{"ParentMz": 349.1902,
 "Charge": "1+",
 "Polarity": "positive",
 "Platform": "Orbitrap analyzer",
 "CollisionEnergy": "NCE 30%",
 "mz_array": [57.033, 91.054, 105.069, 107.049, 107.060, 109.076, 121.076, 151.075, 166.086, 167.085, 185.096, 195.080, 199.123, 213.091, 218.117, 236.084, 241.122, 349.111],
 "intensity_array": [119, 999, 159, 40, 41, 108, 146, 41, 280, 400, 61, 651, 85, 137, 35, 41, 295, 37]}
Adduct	[M+H]+
Neutral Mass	348.1838
Formula	C22H24N2O2
Fragments	213.091 C14H13O2+, 105.069 C8H9+, 91.054 C7H7+
Groups	ester, benzene ring, pyridine
Smiles	CCOC(=O)c1cnc2c(C)cc(C)cc2c1NCCc1ccccc1
